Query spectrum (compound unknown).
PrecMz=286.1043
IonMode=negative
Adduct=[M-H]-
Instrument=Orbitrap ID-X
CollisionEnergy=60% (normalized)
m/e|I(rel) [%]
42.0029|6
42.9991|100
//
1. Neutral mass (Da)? 287.1118
2. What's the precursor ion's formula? C18H13BNO2-
3. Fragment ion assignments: 42.9991 BO2-
4. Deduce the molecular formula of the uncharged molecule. C18H14BNO2
5. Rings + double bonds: 13
6. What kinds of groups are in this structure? benzene ring; indole
7. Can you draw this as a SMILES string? c12ccccc1c1ccccc1n2-c1ccc(B(O)O)cc1
